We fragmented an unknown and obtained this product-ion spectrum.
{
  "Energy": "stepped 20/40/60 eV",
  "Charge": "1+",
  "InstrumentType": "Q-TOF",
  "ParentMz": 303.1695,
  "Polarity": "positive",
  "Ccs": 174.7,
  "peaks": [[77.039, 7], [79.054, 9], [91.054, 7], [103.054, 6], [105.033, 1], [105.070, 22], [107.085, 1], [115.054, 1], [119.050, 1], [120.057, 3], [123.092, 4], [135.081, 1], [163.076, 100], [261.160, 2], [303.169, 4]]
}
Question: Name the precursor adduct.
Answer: [M+H]+
Question: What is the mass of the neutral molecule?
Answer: 302.1630
Question: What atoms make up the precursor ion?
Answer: C17H23N2O3+
Question: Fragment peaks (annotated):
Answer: 163.076 C10H11O2+; 123.092 C7H11N2+; 105.070 C8H9+; 103.054 C8H7+; 91.054 C7H7+; 79.054 C6H7+; 77.039 C6H5+
Question: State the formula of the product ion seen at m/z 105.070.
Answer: C8H9+
Question: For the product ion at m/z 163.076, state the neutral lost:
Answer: C7H12N2O
Question: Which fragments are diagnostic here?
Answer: 77.039 = phenyl
Question: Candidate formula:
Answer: C17H22N2O3
Question: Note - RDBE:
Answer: 8
Question: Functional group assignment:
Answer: amide, lactam, methoxy, benzene ring, pyrrolidine
Question: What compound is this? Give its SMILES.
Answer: c1(C)cc(C(=O)N2C3CCC2CC(=O)NC3)cc(C)c1OC
